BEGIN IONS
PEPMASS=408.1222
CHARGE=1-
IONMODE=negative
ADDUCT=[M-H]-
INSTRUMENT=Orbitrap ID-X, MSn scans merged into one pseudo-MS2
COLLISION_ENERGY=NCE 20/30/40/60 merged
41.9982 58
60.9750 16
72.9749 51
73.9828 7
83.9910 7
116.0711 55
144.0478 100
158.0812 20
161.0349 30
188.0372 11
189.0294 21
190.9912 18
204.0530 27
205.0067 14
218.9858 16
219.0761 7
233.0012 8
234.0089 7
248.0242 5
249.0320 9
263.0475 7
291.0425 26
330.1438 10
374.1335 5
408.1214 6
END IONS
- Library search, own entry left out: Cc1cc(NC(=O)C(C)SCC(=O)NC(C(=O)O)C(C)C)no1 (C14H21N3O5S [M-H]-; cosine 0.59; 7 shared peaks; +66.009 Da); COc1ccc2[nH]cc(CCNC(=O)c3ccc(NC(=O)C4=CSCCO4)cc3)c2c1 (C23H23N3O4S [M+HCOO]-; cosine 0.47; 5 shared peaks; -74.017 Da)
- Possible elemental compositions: C16H28ClF4NS2 (+1.7 ppm), C18H23N3O6S (-3.1 ppm), C15H24ClF4NO5 (+3.8 ppm); 83 CHNOPSFCl formulas within 5 ppm
- Top-ranked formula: C18H23N3O6S
- What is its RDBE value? 9
- Suggested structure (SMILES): COc1cc2[nH]c(CSCC(=O)NC(C(=O)O)C(C)C)nc(=O)c2cc1OC
